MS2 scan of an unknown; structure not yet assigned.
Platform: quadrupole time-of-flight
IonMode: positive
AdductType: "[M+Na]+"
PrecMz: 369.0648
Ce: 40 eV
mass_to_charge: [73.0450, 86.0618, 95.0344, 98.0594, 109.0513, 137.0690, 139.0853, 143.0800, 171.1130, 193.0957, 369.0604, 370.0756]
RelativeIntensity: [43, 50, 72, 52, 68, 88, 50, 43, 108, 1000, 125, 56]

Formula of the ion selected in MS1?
C14H19ClN2NaO4S+
Main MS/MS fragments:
193.0957 C8H14N2NaO2+; 171.1130 C8H15N2O2+; 139.0853 C5H12N2NaO+; 137.0690 C5H10N2NaO+; 98.0594 C5H8NO+; 86.0618 C4H8NO+
What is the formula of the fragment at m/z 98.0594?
C5H8NO+
Formula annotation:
C14H19ClN2O4S
Note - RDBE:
6
What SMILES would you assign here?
CN(C)C(=O)CN(C)C(=O)CCS(=O)(=O)c1ccccc1Cl
Compound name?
3-(2-chlorobenzenesulfonyl)-N-[(dimethylcarbamoyl)methyl]-N-methylpropanamide
